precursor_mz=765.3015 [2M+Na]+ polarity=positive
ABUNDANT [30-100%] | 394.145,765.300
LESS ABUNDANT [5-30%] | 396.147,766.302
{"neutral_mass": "371.1555", "formula": "C21H25NO3S", "precursor_ion": "C42H50N2NaO6S2+", "rdbe": "10", "instrument": "Bruker timsTOF Pro 2", "collision_energy": "20 eV", "ccs": "254.8"}
